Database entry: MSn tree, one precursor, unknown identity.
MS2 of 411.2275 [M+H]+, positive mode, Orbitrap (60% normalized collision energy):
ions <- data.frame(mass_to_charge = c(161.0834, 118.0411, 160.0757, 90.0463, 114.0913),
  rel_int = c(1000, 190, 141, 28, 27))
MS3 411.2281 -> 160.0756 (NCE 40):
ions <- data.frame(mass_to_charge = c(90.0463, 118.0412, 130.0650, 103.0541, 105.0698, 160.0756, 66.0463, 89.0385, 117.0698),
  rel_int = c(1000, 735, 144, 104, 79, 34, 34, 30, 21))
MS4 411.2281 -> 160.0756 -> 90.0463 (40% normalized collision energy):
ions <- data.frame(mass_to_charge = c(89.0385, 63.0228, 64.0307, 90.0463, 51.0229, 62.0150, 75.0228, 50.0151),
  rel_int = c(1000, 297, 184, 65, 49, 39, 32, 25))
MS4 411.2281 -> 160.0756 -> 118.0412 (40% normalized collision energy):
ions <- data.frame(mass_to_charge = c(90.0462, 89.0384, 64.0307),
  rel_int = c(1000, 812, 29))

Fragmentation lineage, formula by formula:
C24H31N2O4+ -(C14H21NO3)-> C10H10NO+ -(C3H4NO)-> C7H6+
C24H31N2O4+ -(C14H21NO3)-> C10H10NO+ -(C2H4N)-> C8H6O+
Q: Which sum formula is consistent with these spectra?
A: C24H30N2O4
Q: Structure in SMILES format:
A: CC1(C)Cc2cccc(OCc3ccc(C(=O)NCCN4CCOCC4)cc3)c2O1
